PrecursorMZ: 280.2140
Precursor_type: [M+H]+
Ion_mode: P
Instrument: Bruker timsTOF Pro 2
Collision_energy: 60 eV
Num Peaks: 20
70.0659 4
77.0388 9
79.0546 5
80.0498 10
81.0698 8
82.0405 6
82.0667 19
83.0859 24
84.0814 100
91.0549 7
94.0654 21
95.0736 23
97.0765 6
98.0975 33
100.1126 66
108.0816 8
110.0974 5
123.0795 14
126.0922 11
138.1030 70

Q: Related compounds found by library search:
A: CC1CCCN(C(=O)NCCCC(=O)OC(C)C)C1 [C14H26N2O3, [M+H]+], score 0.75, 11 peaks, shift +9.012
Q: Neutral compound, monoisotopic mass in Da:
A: 279.2059
Q: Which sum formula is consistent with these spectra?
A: C14H25N5O
Q: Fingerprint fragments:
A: 84.0814 = tetrahydropyridinium (piperidine type)
Q: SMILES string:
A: n1c(CNC(=O)N2CCCC(C)C2)n[nH]c1C(C)(C)C
